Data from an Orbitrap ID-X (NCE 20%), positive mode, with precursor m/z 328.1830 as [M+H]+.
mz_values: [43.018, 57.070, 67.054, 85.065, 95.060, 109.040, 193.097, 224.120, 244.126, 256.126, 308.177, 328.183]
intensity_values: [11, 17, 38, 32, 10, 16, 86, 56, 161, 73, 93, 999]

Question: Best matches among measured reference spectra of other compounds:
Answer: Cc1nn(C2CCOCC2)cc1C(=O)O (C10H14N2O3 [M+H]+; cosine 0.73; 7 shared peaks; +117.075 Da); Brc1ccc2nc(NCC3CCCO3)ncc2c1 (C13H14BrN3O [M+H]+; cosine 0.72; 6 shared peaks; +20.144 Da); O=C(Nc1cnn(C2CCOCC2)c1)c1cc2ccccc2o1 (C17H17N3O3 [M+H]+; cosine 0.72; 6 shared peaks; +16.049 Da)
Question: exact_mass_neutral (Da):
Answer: 327.1758
Question: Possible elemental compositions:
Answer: C16H23F2N3O2 (-0.3 ppm), C21H26ClN (+1.1 ppm), C18H27ClFNO (-2.4 ppm), C9H20F3N9O (+4.4 ppm); 15 CHNOPSFCl formulas within 5 ppm
Question: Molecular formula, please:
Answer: C16H23F2N3O2
Question: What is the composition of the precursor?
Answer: C16H24F2N3O2+
Question: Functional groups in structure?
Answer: amide, pyrazole
Question: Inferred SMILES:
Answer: Cc1c(C(=O)NC2CCC(F)(F)CC2)cnn1C1CCOCC1
